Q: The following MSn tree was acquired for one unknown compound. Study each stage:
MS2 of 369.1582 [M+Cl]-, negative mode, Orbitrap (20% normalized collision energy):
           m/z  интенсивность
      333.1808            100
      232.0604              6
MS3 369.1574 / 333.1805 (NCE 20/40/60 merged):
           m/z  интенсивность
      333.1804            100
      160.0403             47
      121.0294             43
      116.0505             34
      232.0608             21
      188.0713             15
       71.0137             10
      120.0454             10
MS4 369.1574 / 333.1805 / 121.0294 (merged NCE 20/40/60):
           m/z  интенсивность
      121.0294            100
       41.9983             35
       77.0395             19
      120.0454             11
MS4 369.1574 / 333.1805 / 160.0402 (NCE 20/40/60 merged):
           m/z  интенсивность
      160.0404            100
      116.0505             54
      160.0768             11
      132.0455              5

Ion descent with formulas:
C18H26ClN2O4-, minus ClH gives C18H25N2O4-, minus C9H19NO2 gives C9H6NO2-
{"formula": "C18H26N2O4", "smiles": "CCCN(CCC)C(=O)C(CCC(=O)O)NC(=O)c1ccccc1", "name": "proglumide"}
